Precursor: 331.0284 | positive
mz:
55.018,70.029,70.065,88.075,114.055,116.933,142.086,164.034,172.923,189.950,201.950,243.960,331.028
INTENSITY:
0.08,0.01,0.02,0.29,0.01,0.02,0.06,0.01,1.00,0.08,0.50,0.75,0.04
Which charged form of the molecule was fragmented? [M+H]+
Neutral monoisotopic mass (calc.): 330.0215
What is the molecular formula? C12H15BrN2O4
Which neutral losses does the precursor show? C4H9NO (morpholine) to 243.960
Connectivity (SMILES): C1CN(C(=O)CCNC(=O)c2ccc(Br)o2)CCO1
Which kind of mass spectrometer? Orbitrap ID-X
Which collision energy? merged NCE 20/30/60
